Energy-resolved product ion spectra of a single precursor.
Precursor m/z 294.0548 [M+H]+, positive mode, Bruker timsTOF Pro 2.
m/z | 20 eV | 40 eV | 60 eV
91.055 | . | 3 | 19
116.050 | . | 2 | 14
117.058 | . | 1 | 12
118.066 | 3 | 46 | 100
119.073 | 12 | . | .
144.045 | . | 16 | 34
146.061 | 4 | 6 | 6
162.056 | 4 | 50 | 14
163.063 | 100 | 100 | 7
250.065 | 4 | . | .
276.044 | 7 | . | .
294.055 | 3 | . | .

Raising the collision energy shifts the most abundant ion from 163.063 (C9H9NO2+) to 118.066 (C8H8N+).
Product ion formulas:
163.063 C9H9NO2+; 162.056 C9H8NO2+; 144.045 C9H6NO+; 119.073 C8H9N+; 118.066 C8H8N+; 117.058 C8H7N+; 116.050 C8H6N+; 91.055 C7H7+
Which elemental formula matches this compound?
C12H11N3O4S
Give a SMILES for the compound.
c1cc(C(=O)O)cc2c1N(S(=O)(=O)c1cnc[nH]1)CC2
Title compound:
1-(1H-imidazole-4-sulfonyl)-2,3-dihydro-1H-indole-5-carboxylic acid
